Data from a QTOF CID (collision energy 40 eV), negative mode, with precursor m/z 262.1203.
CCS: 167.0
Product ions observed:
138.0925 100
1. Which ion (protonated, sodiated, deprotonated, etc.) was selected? [M-H]-
2. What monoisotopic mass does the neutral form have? 263.1270
3. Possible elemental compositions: C10H18FN3O4 (-2.1 ppm), C13H17N3O3 (+2.2 ppm), C8H18ClN7O (+5.5 ppm), C7H18N7O2P (+6.1 ppm); 11 CHNOPSFCl formulas within 10 ppm
4. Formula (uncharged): C13H17N3O3
5. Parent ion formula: C13H16N3O3-
6. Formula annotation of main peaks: 138.0925 C8H12NO-
7. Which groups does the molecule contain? carboxylic acid; amide; pyrazole
8. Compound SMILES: O=C(O)Cn1ccc(NC(=O)C2C3CCCCC32)n1
